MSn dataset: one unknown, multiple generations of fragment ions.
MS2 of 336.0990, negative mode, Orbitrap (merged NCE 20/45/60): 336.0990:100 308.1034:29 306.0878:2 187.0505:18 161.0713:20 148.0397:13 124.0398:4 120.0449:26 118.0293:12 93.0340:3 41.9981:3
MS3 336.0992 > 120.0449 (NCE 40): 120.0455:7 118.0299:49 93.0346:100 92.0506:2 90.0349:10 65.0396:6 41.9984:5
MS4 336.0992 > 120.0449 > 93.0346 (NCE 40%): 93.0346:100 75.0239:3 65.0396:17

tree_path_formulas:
C18H14N3O4- -(C11H8N2O3)-> C7H6NO- -(CHN)-> C6H5O-
1. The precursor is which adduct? [M-H]-
2. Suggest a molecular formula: C18H15N3O4
3. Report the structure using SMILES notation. O=C1CCc2cc(NC(=O)c3ccc4c(c3)OCC(=O)N4)ccc2N1
